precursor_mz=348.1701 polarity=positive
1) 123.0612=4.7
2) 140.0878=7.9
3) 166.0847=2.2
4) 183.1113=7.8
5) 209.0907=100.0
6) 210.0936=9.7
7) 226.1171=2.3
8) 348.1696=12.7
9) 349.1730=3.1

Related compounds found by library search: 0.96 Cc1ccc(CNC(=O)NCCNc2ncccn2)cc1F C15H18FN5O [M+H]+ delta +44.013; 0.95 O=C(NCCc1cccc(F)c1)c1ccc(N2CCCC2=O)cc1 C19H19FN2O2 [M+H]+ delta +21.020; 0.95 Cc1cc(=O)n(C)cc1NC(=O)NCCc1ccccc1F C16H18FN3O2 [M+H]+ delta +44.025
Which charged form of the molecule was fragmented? [M+H]+
Formula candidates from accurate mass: C16H21F4N3O (+2.2 ppm), C13H23ClFN7O (-2.4 ppm), C20H26ClNO2 (-6.9 ppm), C10H27Cl2N7O2 (+7.2 ppm), C16H21N5O4 (+10.0 ppm); 48 CHNOPSFCl formulas within 10 ppm
Based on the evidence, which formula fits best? C16H21F4N3O
List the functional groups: tertiary amine, urea, benzene ring, pyrrolidine, trifluoromethyl, aryl fluoride
Inferred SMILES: O=C(NCC1CCN(CC(F)(F)F)C1)NC(C)c1cccc(F)c1
Instrument: Bruker timsTOF Pro 2
Which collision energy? 20 eV
CCS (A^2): 171.0
